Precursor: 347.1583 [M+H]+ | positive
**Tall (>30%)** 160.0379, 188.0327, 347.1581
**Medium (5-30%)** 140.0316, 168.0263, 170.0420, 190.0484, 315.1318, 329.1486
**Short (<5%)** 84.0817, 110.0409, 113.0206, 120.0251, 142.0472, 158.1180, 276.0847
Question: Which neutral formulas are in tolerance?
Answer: C19H23FN2OS (-1.4 ppm), C16H21F3N2O3 (+1.7 ppm), C10H26N4O7S (-3.5 ppm); 65 CHNOPSFCl formulas within 10 ppm
Question: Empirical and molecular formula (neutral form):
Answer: C16H21F3N2O3
Question: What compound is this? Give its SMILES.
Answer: COCC1CN(C(=O)c2ccc(C(F)(F)F)nc2C)CC(C)(C)O1
Question: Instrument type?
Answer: Bruker timsTOF Pro 2
Question: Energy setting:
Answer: 20/40/60 eV combined
Question: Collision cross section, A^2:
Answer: 178.9
